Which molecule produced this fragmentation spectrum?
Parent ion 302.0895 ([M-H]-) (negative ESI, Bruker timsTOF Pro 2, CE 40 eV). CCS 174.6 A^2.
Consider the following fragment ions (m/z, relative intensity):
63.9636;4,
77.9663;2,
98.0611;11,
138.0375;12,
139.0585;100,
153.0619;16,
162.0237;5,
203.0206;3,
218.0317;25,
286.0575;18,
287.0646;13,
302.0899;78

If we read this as [M-H]-, the neutral should be 302.0895 + 1.0073 = 303.0968 Da.
10 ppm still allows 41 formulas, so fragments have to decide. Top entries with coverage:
C13H21NO3S2 +1.6 ppm, 100%
C9H20F2N3O2PS -4.7 ppm, 100%
C10H19F2NO5S +5.2 ppm, 100%
Tie-break: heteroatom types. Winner C13H21NO3S2 (+1.6 ppm, RDBE 4); runner-up C10H19F2NO5S needs more element kinds.
Reading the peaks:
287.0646 C12H17NO3S2-, loss of a methyl radical (CH3)
286.0575 C12H16NO3S2-, loss of CH4
218.0317 C8H12NO2S2-, loss of C5H8O
139.0585 C8H11S-, loss of C5H9NO3S
98.0611 C5H8NO-, loss of C8H12O2S2
Annotation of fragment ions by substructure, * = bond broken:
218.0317 *NS(=O)(=O)c1ccc(C(C)(C)C)s1
139.0585 *c1ccc(C(C)(C)C)s1
98.0611 *NC1CCCOC1
In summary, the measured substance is CC(C)(C)c1ccc(S(=O)(=O)NC2CCCOC2)s1, of composition C13H21NO3S2.
